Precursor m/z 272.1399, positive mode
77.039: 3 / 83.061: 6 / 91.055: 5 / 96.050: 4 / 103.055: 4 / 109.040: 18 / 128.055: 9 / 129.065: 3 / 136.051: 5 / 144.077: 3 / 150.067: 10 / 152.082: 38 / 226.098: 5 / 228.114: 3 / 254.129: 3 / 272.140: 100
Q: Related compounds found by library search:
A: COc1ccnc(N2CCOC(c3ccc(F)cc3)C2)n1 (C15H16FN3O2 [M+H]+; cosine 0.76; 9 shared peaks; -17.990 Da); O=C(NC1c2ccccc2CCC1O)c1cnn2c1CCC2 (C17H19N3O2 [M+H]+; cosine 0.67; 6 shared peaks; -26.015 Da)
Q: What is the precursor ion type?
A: [M+H]+
Q: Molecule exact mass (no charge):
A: 271.1321
Q: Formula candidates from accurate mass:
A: C15H17N3O2 (+2.0 ppm), C7H21N5O4S (+4.4 ppm), C14H22ClNO2 (-4.7 ppm), C8H14FN9O (+7.7 ppm); 18 CHNOPSFCl formulas within 10 ppm
Q: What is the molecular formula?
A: C15H17N3O2
Q: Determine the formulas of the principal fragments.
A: 226.098 C13H12N3O+, 152.082 C7H10N3O+, 150.067 C7H8N3O+, 136.051 C6H6N3O+, 109.040 C5H5N2O+, 103.055 C8H7+, 91.055 C7H7+, 83.061 C4H7N2+
Q: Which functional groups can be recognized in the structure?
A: methoxy; benzene ring; morpholine; pyrimidine
Q: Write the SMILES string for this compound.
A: COc1ccnc(N2CCOC(c3ccccc3)C2)n1
Q: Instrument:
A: Bruker timsTOF Pro 2
Q: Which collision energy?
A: 20/40/60 eV combined
Q: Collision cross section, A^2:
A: 163.7
